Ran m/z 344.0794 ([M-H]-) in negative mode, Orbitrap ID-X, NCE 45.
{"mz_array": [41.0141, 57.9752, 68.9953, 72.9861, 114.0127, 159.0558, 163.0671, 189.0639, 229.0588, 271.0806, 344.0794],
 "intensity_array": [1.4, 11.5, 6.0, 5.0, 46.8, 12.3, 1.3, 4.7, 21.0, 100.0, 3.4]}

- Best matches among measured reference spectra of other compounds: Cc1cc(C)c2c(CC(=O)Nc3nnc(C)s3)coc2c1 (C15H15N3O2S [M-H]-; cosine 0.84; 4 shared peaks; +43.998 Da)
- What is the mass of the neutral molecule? 345.0871
- State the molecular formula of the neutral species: C13H14F3N5OS
- Exercise: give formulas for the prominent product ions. 159.0558 C9H7N2O-; 114.0127 C3H4N3S-; 68.9953 CF3-
- Anyone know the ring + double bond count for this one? 8
- Structural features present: amide; pyrazole; trifluoromethyl
- Which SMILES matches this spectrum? Cc1nnc(NC(=O)Cn2nc(C(F)(F)F)c3c2CCCC3)s1
- So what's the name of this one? N-(5-methyl-1,3,4-thiadiazol-2-yl)-2-[3-(trifluoromethyl)-4,5,6,7-tetrahydro-1H-indazol-1-yl]acetamide
